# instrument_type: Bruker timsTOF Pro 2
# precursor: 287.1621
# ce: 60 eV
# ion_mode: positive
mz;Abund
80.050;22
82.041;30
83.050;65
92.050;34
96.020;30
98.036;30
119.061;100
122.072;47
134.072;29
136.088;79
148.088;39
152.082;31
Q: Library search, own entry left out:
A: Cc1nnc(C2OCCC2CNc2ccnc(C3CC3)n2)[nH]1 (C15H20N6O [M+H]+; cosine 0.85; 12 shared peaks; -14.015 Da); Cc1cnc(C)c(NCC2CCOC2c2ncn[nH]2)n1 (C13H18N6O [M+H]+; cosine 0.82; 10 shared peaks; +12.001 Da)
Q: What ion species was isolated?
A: [M+H]+
Q: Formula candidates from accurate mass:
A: C11H19FN6O2 (-1.8 ppm), C14H18N6O (+2.1 ppm), C12H23N4O2P (-3.6 ppm), C8H23ClN6O3 (+9.8 ppm); 20 CHNOPSFCl formulas within 10 ppm
Q: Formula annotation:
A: C14H18N6O
Q: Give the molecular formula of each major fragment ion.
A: 148.088 C8H10N3+; 136.088 C7H10N3+; 122.072 C6H8N3+; 119.061 C7H7N2+; 83.050 C5H7O+
Q: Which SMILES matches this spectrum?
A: c1cc(NCC2CCOC2c2ncn[nH]2)nc(C2CC2)n1
